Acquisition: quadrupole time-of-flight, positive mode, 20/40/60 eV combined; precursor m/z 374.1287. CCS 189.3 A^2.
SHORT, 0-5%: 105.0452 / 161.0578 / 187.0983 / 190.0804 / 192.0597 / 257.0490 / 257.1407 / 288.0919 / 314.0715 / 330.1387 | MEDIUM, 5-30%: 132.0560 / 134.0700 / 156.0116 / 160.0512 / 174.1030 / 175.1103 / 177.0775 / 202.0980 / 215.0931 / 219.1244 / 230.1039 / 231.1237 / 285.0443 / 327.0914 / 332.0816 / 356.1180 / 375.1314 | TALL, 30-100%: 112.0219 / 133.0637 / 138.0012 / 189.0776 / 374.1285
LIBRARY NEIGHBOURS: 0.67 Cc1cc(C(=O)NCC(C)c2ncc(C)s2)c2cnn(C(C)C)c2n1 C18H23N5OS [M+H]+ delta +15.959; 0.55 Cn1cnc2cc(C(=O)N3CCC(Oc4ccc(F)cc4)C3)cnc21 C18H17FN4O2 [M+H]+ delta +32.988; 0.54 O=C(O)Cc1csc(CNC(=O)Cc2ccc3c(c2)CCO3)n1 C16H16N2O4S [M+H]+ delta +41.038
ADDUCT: [M+H]+
CANDIDATE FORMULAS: C17H19N5O3S (+1.5 ppm), C14H26ClF2N3S2 (-2.8 ppm), C10H19F3N7O3P (-6.7 ppm), C16H24Cl2F3NO (+7.3 ppm), C13H22ClF6NO2 (-7.8 ppm); 102 CHNOPSFCl formulas within 10 ppm
FORMULA: C17H19N5O3S
FRAGMENTS: 189.0776 C9H9N4O+; 138.0012 C6H4NOS+; 112.0219 C5H6NS+
SMILES: Cc1cc(C(=O)NCCc2nc(C(=O)O)cs2)c2cnn(C(C)C)c2n1
